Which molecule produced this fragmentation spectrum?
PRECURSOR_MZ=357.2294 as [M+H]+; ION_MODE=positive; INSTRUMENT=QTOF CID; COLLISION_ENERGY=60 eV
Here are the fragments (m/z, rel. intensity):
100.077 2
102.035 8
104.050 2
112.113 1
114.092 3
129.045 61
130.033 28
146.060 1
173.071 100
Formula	C20H28N4O2
Name	3-(2-{2-[(morpholin-4-yl)methyl]piperidin-1-yl}ethyl)-3,4-dihydroquinazolin-4-one
Smiles	n1cn(CCN2CCCCC2CN2CCOCC2)c(=O)c2ccccc12
